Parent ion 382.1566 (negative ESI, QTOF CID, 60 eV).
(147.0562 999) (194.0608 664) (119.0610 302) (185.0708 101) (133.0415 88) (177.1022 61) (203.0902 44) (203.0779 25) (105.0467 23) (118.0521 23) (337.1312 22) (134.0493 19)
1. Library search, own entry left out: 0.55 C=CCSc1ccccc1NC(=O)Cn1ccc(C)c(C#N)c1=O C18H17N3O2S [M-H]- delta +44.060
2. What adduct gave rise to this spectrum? [M-H]-
3. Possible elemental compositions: C24H21N3O2 (+1.3 ppm), C10H26N9O3PS (+5.7 ppm), C11H25F4N5O3S (+6.4 ppm), C19H19F2N7 (-8.2 ppm); 82 CHNOPSFCl formulas within 10 ppm
4. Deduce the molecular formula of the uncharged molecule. C24H21N3O2
5. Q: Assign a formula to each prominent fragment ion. 194.0608 C13H8NO-, 185.0708 C11H9N2O-, 177.1022 C10H13N2O-, 147.0562 C8H7N2O-, 119.0610 C7H7N2-
6. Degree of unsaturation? 16
7. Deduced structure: CCC(=O)Nc1ccc(NC(=O)c2ccccc2-c2ccccc2C#N)cc1C
